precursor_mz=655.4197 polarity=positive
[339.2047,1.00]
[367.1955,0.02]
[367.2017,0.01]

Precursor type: [2M+Na]+. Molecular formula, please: C19H28N2O2. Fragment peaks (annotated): 339.2047 C19H28N2NaO2+. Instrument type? Bruker timsTOF Pro 2. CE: 20 eV. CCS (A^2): 263.6.
